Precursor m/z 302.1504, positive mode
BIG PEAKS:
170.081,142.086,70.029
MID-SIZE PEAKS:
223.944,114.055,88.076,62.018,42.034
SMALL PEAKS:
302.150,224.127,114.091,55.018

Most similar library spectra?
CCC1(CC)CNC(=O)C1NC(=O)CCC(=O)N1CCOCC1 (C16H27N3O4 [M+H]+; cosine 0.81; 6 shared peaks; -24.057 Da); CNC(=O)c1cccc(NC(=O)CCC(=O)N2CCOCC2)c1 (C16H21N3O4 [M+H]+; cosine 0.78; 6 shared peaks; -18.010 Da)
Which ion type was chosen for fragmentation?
[M+H]+
Which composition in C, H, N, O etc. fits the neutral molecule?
C16H19N3O3
Formula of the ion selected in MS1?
C16H20N3O3+
Enter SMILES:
Cc1ccccc1-c1noc(CCC(=O)N2CCOCC2)n1
Which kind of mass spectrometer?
Orbitrap ID-X, MSn scans merged into one pseudo-MS2
Which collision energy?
stepped or merged NCE 15/20/40/60
